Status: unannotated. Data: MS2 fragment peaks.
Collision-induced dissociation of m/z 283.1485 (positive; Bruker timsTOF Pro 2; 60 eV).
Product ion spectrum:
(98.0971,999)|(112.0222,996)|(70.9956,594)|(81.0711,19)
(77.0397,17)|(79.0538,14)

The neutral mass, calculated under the [M+H]+ assumption, is 283.1485 - 1.0073 = 282.1412 Da.
Elemental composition C14H22N2O2S (+3.6 ppm, RDBE 5), picked from 23 formulas within 10 ppm.
Interpretation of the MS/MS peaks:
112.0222 C5H6NS+, loss of C9H17NO2
98.0971 C6H12N+, loss of C8H11NO2S
Compound: 1-[4-(ethoxymethyl)piperidin-1-yl]-2-(2-methyl-1,3-thiazol-4-yl)ethan-1-one. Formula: C14H22N2O2S. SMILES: CCOCC1CCN(C(=O)Cc2csc(C)n2)CC1.
